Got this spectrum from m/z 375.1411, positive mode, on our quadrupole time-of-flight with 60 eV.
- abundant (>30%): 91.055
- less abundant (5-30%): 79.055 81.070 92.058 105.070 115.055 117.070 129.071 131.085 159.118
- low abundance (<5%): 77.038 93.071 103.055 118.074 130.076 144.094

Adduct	[M+NH4]+
Formula	C16H23NO4S2
Fragments	131.085 C10H11+, 117.070 C9H9+, 105.070 C8H9+, 91.055 C7H7+, 79.055 C6H7+
Diagnostic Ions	91.055 = benzyl/tropylium, 77.038 = phenyl
Groups	sulfone; sulfonamide; benzene ring
Smiles	O=S1(=O)CCC(NS(=O)(=O)c2ccc(C3CCCCC3)cc2)C1
